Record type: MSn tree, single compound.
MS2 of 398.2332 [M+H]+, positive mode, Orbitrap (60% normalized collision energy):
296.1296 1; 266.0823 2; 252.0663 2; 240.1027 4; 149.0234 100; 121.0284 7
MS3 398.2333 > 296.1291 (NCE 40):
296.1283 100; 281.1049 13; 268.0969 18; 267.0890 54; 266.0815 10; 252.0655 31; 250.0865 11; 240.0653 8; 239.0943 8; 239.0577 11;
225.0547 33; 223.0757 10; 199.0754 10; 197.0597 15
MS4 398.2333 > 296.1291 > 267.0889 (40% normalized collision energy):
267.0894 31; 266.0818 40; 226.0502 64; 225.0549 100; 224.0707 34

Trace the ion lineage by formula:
C24H32NO4+ -(C6H14O)-> C18H18NO3+ -(C2H5)-> C16H13NO3+
1. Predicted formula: C24H31NO4
2. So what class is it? Benzene and substituted derivatives / Benzophenones
3. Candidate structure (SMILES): C(=O)(OCCCCCC)c1ccccc1C(=O)c1ccc(N(CC)CC)cc1O
4. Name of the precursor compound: Diethylamino hydroxybenzoyl hexyl benzoate
